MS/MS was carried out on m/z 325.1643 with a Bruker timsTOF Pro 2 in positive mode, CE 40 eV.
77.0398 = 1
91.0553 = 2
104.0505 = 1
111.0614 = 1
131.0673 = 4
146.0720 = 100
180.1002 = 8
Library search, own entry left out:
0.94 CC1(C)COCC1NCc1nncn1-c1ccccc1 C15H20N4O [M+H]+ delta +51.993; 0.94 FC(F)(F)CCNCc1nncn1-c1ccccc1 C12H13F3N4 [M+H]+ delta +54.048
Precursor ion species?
[M+H]+
Formula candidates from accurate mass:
C16H19F3N4 (+2.6 ppm), C15H24ClF3N2 (-3.0 ppm), C10H21FN6O5 (+3.9 ppm), C14H25FO7 (-4.3 ppm), C11H22F2N6OS (+8.1 ppm); 31 CHNOPSFCl formulas within 10 ppm
Molecular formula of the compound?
C16H19F3N4
Structure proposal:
FC(F)(F)C1CCCC(NCc2nncn2-c2ccccc2)C1
